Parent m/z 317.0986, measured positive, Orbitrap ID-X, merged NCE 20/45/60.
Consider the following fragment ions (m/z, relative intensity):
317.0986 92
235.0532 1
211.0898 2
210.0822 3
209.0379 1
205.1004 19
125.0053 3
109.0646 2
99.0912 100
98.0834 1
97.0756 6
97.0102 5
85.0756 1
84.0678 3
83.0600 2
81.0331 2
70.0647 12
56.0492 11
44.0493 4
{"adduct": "[M+H]+", "formula": "C13H20N2O3S2", "smiles": "CCCS(=O)(=O)N1CCN(CC(=O)c2cccs2)CC1"}
